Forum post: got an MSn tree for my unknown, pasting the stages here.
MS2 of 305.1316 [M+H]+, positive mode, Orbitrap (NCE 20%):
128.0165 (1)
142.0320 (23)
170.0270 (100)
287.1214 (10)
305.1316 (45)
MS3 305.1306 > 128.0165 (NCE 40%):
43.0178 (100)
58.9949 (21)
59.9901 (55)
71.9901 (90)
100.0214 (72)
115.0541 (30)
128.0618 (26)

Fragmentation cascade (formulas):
C16H21N2O2S+ -(C11H15NO)-> C5H6NOS+
What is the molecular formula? C16H20N2O2S
In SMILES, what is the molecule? CCc1cccc(C)c1NC(=O)CSc1nc(C)c(C)o1
